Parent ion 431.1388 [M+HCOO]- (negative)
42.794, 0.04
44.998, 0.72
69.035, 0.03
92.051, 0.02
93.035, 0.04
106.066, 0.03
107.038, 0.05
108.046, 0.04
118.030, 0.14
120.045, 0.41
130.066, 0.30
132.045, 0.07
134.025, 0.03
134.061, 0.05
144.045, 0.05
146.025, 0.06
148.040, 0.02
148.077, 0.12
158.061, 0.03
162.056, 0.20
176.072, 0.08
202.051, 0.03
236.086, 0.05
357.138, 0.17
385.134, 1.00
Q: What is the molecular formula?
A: C19H22N4O3S
Q: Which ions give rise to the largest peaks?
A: 385.134 C19H21N4O3S-, 357.138 C18H21N4O2S-, 176.072 C10H10NO2-, 162.056 C9H8NO2-, 148.077 C9H10NO-, 130.066 C9H8N-, 120.045 C7H6NO-, 118.030 C7H4NO-
Q: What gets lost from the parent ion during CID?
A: CH2O2 (formic acid from the adduct) to 385.134
Q: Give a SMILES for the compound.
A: CC1Oc2ccccc2N(CC(=O)NC2CCN(c3nccs3)CC2)C1=O
Q: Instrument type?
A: Orbitrap ID-X, MSn scans merged into one pseudo-MS2
Q: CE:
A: merged NCE 15/20/40/60
